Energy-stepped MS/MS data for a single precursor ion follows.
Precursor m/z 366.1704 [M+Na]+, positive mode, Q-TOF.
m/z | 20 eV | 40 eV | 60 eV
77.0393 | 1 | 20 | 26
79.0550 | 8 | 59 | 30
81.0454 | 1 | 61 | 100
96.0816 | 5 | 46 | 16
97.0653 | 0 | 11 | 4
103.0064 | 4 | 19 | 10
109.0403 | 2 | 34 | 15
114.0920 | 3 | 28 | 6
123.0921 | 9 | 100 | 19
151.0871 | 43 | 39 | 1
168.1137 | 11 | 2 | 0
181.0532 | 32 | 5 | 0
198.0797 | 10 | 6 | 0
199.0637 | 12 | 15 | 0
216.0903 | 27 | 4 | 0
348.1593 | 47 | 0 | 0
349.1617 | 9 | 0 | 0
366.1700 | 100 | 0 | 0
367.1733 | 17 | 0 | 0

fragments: 348.1593 C18H20FN5Na+, 216.0903 C10H12FN3Na+, 199.0637 C10H9FN2Na+, 151.0871 C8H11N2O+, 123.0921 C7H11N2+, 96.0816 C6H10N+
formula: C18H22FN5O
smiles: Cc1cncc(C(=O)N(C)CC2CC(F)CN2Cc2cncnc2)c1
